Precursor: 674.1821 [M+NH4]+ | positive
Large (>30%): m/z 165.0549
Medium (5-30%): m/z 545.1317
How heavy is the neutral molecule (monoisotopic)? 656.1490. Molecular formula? C30H28N2O15. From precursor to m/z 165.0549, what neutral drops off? C21H23N3O12. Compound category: Nucleosides, nucleotides, and analogues > Pyrimidine nucleosides. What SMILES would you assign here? C=C(Oc1cc(C(=O)OCC2OC(n3ccc(=O)[nH]c3=O)C(OC(C)=O)C2OC(=O)c2c(C)cc(O)cc2OC)ccc1O)C(=O)O. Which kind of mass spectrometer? Orbitrap ID-X. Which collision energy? 15% (normalized).
